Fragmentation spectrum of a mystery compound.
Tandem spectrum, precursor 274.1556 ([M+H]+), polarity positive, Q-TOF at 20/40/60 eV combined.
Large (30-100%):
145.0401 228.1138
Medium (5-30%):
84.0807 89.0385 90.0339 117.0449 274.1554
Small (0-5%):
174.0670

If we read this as [M+H]+, the neutral should be 274.1556 - 1.0073 = 273.1483 Da.
A 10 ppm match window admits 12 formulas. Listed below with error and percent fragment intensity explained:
C7H21ClFN7O +1.1 ppm, 65%
C15H19N3O2 +2.2 ppm, 100%
C13H24NO3P -3.9 ppm, 85%
C14H24ClNO2 -4.5 ppm, 85%
C10H20ClN7 +5.3 ppm, 79%
Looks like C15H19N3O2 is the answer: fragments fit, +2.2 ppm, RDBE 8.
Here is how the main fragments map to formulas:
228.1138 C13H14N3O+, loss of ethanol (C2H6O)
145.0401 C8H5N2O+, loss of C7H15NO
117.0449 C7H5N2+, loss of C8H15NO2
90.0339 C6H4N+, loss of C9H16N2O2
84.0807 C5H10N+, loss of C10H10N2O2; tetrahydropyridinium (piperidine type)
Putative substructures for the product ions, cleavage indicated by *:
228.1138 *C1CCCN(C(=O)c2n[nH]c3ccccc23)C1
145.0401 *C(=O)c1n[nH]c2ccccc12
117.0449 *c1n[nH]c2ccccc12
84.0807 *C1CCCN(*)C1
Identified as CCOC1CCCN(C(=O)c2n[nH]c3ccccc23)C1 (molecular formula C15H19N3O2).
